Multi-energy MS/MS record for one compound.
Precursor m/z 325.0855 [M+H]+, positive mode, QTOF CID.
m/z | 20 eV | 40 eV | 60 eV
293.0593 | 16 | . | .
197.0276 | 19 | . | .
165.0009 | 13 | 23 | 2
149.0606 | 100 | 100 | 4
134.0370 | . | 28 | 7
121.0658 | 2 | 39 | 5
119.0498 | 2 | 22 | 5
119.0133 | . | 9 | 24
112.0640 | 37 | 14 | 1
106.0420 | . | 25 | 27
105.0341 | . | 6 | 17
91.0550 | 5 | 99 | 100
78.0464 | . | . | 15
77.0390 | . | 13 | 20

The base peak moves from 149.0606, C9H9O2+, at the lowest energy to 91.0550, C7H7+, at the highest.
- Molecular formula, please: C14H16N2O5S
- Structure, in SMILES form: COC(=O)c1cccc(S(=O)(=O)Nc2c(C)noc2C)c1C
